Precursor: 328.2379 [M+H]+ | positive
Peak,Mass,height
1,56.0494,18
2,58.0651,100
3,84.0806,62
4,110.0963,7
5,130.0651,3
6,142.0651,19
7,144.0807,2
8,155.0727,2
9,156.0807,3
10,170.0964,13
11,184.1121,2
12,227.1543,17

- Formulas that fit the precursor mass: C10H27F2N9O (-0.1 ppm), C20H29N3O (-1.3 ppm), C15H29F4N3 (+2.6 ppm); 6 CHNOPSFCl formulas within 5 ppm
- Give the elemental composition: C20H29N3O
- Any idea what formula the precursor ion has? C20H30N3O+
- Determine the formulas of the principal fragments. 227.1543 C15H19N2+; 142.0651 C10H8N+; 84.0806 C5H10N+; 58.0651 C3H8N+; 56.0494 C3H6N+
- Tentative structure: CCC(C)NC(=O)C(C)N1CCC(c2c[nH]c3ccccc23)CC1
- Instrument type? Orbitrap ID-X
- Which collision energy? NCE 60
